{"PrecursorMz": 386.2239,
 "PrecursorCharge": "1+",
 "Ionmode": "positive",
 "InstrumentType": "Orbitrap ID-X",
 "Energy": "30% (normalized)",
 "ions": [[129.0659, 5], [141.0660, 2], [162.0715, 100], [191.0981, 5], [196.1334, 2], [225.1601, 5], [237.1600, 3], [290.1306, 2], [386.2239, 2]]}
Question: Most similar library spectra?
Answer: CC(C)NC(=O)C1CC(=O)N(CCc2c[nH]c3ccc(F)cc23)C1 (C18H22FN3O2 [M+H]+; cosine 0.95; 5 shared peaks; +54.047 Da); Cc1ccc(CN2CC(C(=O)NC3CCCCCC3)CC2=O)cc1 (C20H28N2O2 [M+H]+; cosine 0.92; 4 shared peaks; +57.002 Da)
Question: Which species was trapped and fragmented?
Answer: [M+H]+
Question: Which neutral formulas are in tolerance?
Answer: C13H30F2N7O2P (-0.1 ppm), C22H28FN3O2 (+0.2 ppm), C14H30ClF2N7O (-0.6 ppm); 26 CHNOPSFCl formulas within 5 ppm
Question: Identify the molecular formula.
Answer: C22H28FN3O2
Question: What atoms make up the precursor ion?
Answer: C22H29FN3O2+
Question: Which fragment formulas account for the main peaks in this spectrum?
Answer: 191.0981 C11H12FN2+, 162.0715 C10H9FN+, 129.0659 C5H9N2O2+
Question: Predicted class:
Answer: Indoles
Question: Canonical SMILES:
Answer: O=C(NC1CCCCCC1)C1CC(=O)N(CCc2c[nH]c3ccc(F)cc23)C1
